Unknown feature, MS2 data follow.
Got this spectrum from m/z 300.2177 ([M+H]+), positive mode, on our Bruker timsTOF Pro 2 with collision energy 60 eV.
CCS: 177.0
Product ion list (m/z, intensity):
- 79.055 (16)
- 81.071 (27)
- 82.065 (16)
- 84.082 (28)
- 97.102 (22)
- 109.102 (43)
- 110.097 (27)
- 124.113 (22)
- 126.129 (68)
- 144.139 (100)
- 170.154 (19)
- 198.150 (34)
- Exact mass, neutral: 299.2097
- Which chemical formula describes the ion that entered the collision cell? C16H30NO4+
- Main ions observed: 198.150 C11H20NO2+, 144.139 C8H18NO+, 126.129 C8H16N+, 109.102 C8H13+, 84.082 C5H10N+
- Propose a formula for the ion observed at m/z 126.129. C8H16N+
- Determine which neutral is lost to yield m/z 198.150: C5H10O2
- What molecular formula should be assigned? C16H29NO4
- What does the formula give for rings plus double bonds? 3
- Identify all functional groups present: amide, alcohol, pyrrolidine
- Structure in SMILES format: CC(C)C1(CO)CCN(C(=O)CCOC2CCOCC2)C1
